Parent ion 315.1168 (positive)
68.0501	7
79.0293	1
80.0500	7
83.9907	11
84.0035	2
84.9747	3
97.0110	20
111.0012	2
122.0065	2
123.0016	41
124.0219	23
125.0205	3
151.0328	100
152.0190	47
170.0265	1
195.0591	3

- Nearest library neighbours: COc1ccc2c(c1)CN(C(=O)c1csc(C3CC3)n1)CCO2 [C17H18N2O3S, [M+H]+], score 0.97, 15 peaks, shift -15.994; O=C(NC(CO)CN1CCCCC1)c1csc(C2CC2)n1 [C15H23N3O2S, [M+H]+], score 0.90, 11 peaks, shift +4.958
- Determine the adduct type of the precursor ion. [M+H]+
- Mass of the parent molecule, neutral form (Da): 314.1089
- Formulas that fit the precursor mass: C17H15F5 (+0.4 ppm), C17H18N2O2S (+2.0 ppm), C11H23ClN2O4S (+9.0 ppm); 53 CHNOPSFCl formulas within 10 ppm
- What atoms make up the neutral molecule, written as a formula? C17H18N2O2S
- For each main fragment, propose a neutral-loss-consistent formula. 152.0190 C7H6NOS+, 151.0328 C7H7N2S+, 123.0016 C5H3N2S+
- Annotated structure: Cc1ccc2c(c1)CN(C(=O)c1csc(C3CC3)n1)CCO2
- Compound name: 4-(2-cyclopropyl-1,3-thiazole-4-carbonyl)-7-methyl-2,3,4,5-tetrahydro-1,4-benzoxazepine
- Instrument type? Bruker timsTOF Pro 2
- Collision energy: 60 eV
- CCS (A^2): 174.4
